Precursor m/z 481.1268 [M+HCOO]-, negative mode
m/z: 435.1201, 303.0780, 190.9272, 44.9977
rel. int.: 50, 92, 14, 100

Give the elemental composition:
C22H25ClO7
Molecule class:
Benzenoids > Benzene and substituted derivatives > Diphenylmethanes
What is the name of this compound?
Ertugliflozin
Structure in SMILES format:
C1(O)C(O)C(O)C2(CO)COC1(c1ccc(Cl)c(Cc3ccc(OCC)cc3)c1)O2
Instrument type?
Orbitrap ID-X
Energy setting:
NCE 20
